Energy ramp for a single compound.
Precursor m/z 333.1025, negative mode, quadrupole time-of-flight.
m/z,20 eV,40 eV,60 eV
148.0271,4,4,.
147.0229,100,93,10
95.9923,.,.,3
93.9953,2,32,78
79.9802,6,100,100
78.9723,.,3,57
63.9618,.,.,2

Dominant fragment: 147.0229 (C4H7N2O2S-) at low energy, 79.9802 (H2NO2S-) at high energy.
Selected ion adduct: [M-H]-. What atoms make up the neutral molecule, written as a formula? C15H18N4O3S. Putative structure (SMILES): COc1ccc(-c2c[nH]c(CNS(=O)(=O)CCCC#N)n2)cc1. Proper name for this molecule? 3-cyano-N-{[4-(4-methoxyphenyl)-1H-imidazol-2-yl]methyl}propane-1-sulfonamide.
